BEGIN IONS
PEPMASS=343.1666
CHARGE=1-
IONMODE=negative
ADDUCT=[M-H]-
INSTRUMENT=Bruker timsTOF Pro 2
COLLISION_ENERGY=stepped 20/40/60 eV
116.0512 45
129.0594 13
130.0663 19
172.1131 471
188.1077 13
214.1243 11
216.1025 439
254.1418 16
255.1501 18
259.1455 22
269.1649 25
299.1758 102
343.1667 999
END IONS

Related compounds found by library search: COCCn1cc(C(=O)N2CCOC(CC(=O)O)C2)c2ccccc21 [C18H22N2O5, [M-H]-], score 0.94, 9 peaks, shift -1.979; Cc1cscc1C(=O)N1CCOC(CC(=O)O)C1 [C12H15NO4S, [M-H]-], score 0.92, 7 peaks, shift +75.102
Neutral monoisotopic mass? 344.1736
Formulas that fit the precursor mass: C19H24N2O4 (+0.8 ppm), C13H25N6O3P (+3.8 ppm), C13H29ClN2O6 (+7.2 ppm), C16H28N2O4S (-9.0 ppm); 52 CHNOPSFCl formulas within 10 ppm
What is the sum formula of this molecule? C19H24N2O4
Identify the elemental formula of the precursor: C19H23N2O4-
Which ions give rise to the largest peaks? 299.1758 C18H23N2O2-; 172.1131 C12H14N-; 116.0512 C8H6N-
Structure, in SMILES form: CC(C)Cn1cc(C(=O)N2CCOC(CC(=O)O)C2)c2ccccc21
